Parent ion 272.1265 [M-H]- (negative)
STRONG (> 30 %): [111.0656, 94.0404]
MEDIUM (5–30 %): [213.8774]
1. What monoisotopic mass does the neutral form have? 273.1338
2. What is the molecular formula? C12H15N7O
3. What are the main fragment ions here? 111.0656 C4H7N4-, 94.0404 C4H4N3-
4. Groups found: urea
5. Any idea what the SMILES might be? CC(NC(=O)Nc1ccc(C2CC2)nn1)c1nc[nH]n1
6. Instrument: Bruker timsTOF Pro 2
7. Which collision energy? 20 eV
8. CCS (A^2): 191.9
